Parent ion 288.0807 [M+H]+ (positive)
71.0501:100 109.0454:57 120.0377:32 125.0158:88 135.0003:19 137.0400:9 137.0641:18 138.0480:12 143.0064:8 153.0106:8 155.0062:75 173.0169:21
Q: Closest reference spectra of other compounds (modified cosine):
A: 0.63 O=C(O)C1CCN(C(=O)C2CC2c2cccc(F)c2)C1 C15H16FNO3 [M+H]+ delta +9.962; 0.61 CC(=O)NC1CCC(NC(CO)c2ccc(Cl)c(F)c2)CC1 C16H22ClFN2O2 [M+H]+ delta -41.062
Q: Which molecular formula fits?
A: C13H15ClFNO3
Q: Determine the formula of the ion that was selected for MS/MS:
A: C13H16ClFNO3+
Q: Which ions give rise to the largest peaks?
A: 155.0062 C8H5ClF+, 109.0454 C7H6F+, 71.0501 C4H7O+
Q: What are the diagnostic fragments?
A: 109.0454 = fluorobenzyl
Q: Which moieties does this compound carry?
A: amide, alcohol, benzene ring, aryl fluoride, aryl chloride
Q: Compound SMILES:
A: O=C(NC(CO)c1cccc(Cl)c1F)C1CCCO1
Q: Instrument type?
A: Bruker timsTOF Pro 2
Q: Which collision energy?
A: 40 eV
Q: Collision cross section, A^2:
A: 161.8
